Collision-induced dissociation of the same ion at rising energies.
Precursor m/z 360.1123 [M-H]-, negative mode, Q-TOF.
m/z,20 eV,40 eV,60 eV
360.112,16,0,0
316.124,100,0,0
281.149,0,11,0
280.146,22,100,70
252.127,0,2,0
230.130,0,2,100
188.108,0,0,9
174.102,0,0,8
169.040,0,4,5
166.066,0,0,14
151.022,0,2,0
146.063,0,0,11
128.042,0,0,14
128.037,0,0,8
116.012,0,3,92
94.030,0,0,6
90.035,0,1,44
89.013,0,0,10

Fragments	316.124 C17H19ClN3O-, 280.146 C17H18N3O-, 146.063 C9H8NO-, 90.035 C6H4N-
Formula	C18H20ClN3O3
Name	2-chloro-5-(3-cyclohexyl-1-methyl-1H-pyrazole-4-amido)benzoic acid
Smiles	Cn1cc(C(=O)Nc2ccc(Cl)c(C(=O)O)c2)c(C2CCCCC2)n1
